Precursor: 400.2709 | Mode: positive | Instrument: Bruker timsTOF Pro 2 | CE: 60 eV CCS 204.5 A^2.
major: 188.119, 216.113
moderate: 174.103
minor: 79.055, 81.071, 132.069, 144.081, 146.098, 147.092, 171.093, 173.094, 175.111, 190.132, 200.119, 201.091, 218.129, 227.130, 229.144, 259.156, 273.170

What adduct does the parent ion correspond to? [M+H]+
Neutral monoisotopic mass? 399.2634
Precursor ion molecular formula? C22H34N5O2+
Which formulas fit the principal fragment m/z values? 259.156 C14H19N4O+; 216.113 C12H14N3O+; 190.132 C11H16N3+; 188.119 C11H14N3+; 174.103 C10H12N3+
What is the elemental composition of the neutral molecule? C22H33N5O2
What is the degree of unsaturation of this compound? 9
Functional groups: amide; tertiary amine; pyridine; pyrazole
What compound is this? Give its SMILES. Cc1nc2c(c(C)nn2C)c(C)c1CC(=O)N1CCN(C)C2(CCOCC2)CC1
